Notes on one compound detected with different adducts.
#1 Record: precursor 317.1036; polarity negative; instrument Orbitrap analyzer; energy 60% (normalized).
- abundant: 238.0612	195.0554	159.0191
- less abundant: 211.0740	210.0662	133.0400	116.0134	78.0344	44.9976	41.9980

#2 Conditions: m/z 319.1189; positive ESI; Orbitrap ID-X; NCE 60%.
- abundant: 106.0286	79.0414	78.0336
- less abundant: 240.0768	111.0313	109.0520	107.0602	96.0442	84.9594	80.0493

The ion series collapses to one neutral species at 318.1109 from 317.1036 as [M-H]-; 318.1116 from 319.1189 as [M+H]+.
1. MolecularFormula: C18H14N4O2
2. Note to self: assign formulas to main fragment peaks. from the [M+H]+ precursor, 107.0602 C6H7N2+; 106.0286 C6H4NO+; 80.0493 C5H6N+; 79.0414 C5H5N+; 78.0336 C5H4N+
3. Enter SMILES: O=C(Nc1ccccc1NC(=O)c1ccncc1)c1ccncc1
